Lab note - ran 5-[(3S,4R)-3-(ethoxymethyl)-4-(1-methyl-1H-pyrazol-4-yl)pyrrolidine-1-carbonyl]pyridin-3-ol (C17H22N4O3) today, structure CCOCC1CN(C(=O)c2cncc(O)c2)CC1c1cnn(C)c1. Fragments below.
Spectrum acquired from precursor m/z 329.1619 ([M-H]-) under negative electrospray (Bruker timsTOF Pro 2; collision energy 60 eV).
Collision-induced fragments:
strong (>30%): 94.031 93.023
medium (5-30%): 269.103 175.050 161.035 149.036 148.027 147.019 133.038 122.025 108.045
weak (<5%): 189.066 134.046 117.044 91.030
CCS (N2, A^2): 186.0
